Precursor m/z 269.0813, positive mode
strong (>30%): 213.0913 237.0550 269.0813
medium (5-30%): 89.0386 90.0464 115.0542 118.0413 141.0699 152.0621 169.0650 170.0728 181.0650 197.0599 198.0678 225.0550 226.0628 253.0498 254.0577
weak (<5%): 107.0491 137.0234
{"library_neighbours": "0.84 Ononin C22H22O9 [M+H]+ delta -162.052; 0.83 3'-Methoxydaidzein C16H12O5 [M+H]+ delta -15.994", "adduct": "[M+H]+", "formula": "C16H12O4", "fragments": "254.0577 C15H10O4+; 253.0498 C15H9O4+; 237.0550 C15H9O3+; 226.0628 C14H10O3+; 225.0550 C14H9O3+; 118.0413 C8H6O+; 90.0464 C7H6+; 89.0386 C7H5+", "class": "Phenylpropanoids and polyketides > Isoflavonoids > O-methylated isoflavonoids", "np_class": "Shikimates and Phenylpropanoids / Isoflavonoids", "groups": "phenol; methoxy; benzene ring", "name": "formononetin", "smiles": "COc1ccc(-c2coc3cc(O)ccc3c2=O)cc1", "main_family": "Fabaceae", "instrument": "Orbitrap ID-X, MSn scans merged into one pseudo-MS2", "collision_energy": "NCE 20/40/45/60 merged"}
